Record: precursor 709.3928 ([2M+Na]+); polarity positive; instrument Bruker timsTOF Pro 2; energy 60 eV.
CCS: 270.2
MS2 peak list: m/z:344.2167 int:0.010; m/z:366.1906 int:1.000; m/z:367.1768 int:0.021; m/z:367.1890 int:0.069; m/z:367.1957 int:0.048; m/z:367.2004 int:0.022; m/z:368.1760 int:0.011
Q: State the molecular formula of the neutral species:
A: C18H25N5O2
Q: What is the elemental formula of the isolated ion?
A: C36H50N10NaO4+
